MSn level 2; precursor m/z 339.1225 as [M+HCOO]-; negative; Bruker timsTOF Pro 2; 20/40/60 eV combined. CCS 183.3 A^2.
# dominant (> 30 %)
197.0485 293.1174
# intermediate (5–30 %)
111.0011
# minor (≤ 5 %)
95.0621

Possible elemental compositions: C14H18F4O2 (0.0 ppm), C14H27ClS2 (+0.1 ppm), C14H19ClN4O (-1.5 ppm), C14H21F3OS (-7.6 ppm), C14H24ClFOS (+7.7 ppm); 33 CHNOPSFCl formulas within 10 ppm. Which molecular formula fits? C14H19ClN4O. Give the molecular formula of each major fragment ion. 293.1174 C14H18ClN4O-; 111.0011 C6H4Cl-. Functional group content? amide; guanidine; benzene ring; aryl chloride. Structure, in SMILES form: NC(=NCCNC(=O)c1ccc(Cl)cc1)NCC1CC1.
